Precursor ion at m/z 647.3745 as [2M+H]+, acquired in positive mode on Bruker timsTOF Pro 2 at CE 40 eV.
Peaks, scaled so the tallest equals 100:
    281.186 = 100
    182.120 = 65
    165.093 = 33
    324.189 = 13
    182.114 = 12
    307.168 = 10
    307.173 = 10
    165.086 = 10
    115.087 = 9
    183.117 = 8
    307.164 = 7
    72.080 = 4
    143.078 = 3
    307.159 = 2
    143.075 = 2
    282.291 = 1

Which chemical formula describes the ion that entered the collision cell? C32H51N6O8+
Which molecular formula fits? C16H25N3O4
Ring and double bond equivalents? 6
List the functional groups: amide, methoxy, urea, benzene ring
Any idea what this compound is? (2S)-2-(carbamoylamino)-N-[2-(3,4-dimethoxyphenyl)ethyl]-3-methylbutanamide
Resolved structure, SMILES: COc1ccc(CCNC(=O)C(NC(N)=O)C(C)C)cc1OC
